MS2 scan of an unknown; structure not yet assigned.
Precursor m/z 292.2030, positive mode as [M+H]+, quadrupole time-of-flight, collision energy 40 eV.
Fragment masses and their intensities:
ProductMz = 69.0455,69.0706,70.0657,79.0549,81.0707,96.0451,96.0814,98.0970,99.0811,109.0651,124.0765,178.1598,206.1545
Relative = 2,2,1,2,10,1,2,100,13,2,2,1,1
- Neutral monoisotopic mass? 291.1947
- Assign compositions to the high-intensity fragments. 99.0811 C6H11O+; 98.0970 C6H12N+; 81.0707 C6H9+
- What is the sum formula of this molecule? C16H25N3O2
- Groups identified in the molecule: amide, alcohol, piperidine, imidazole
- What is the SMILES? CC1CCN(C(=O)C2(O)CCCCC2)CC1n1ccnc1
